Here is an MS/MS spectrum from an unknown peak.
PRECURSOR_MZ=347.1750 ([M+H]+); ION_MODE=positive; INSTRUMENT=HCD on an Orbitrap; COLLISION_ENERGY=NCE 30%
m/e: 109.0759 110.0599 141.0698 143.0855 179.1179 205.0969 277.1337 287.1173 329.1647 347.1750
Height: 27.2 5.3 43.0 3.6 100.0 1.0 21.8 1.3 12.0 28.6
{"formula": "C22H22N2O2", "groups": "amide; benzene ring", "smiles": "N(C(=O)C(C)C)c1cccc(NC(=O)Cc2cccc3ccccc23)c1", "name": "2-methyl-N-{3-[(1-naphthylacetyl)amino]phenyl}propanamide"}
